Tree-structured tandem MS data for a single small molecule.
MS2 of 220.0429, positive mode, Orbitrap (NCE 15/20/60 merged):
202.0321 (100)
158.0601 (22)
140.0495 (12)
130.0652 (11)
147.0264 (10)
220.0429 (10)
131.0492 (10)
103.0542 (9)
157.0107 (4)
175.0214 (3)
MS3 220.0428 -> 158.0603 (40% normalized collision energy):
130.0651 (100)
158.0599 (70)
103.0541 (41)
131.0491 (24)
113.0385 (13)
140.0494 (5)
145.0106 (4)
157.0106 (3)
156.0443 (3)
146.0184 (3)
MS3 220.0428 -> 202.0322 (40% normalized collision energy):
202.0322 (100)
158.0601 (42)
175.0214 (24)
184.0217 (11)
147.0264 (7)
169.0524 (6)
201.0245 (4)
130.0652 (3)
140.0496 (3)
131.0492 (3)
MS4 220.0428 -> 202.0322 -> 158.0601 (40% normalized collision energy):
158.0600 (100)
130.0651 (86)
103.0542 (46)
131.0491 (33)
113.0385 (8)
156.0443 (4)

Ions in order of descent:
C11H10NO2S+ -(CH2OS)-> C10H8NO+
C11H10NO2S+ -(H2O)-> C11H8NOS+ -(CS)-> C10H8NO+
1. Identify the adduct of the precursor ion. [M+H]+
2. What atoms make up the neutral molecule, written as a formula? C11H9NO2S
3. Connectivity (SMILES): s1cnc(C(=O)O)c1Cc1ccccc1
4. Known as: 5-benzyl-1,3-thiazole-4-carboxylic acid
